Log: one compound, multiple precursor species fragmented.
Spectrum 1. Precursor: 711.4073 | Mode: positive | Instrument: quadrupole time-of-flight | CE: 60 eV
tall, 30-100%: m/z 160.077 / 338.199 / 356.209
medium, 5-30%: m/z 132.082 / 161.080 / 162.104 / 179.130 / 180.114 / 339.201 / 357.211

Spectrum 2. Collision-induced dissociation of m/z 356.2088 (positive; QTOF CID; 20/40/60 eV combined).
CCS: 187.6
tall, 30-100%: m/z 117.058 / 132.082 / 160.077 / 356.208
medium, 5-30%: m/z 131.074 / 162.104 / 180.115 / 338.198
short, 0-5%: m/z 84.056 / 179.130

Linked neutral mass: 355.2000 from 711.4073 as [2M+H]+, 355.2015 from 356.2088 as [M+H]+
{"formula": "C19H25N5O2", "fragments": "from the [M+H]+ precursor, 338.198 C19H24N5O+; 162.104 C9H12N3+; 160.077 C10H10NO+; 132.082 C9H10N+; 117.058 C8H7N+", "smiles": "c1cc(C(=O)NCC2CC(c3nncn3C)CC2O)c(C2CC2)nc1C"}
